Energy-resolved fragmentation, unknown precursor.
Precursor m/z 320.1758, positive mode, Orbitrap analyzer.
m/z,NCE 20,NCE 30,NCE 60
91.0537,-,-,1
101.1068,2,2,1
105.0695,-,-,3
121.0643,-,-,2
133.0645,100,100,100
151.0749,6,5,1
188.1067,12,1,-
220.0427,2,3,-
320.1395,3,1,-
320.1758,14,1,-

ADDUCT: [M+H]+
FRAGMENTS: 188.1067 C12H14NO+, 133.0645 C9H9O+
FORMULA: C20H21N3O
SMILES: c1cccc2c1nc(C)n2C1CN(Cc2ccc3c(c2)CCO3)C1
